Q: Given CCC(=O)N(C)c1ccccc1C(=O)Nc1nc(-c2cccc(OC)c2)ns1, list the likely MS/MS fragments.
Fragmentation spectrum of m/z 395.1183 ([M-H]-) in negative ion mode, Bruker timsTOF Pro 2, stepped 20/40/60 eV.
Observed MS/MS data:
#m/z (Th);Relative intensity
97.041;10
174.067;85
206.040;6
230.094;14
262.067;4
339.093;70
395.119;100
Ion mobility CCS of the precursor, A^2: 201.0
